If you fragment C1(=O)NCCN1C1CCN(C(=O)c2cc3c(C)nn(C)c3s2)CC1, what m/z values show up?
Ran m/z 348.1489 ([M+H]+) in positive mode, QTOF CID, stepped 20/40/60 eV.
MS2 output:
strong (>30%): 179.028 [C8H7N2OS+] 196.109 [C9H14N3O2+]
medium (5-30%): 110.007 348.149 [C16H22N5O2S+]
weak (<5%): 125.072 [C6H9N2O+] 87.056 [C3H7N2O+] 168.078 [C7H10N3O2+]
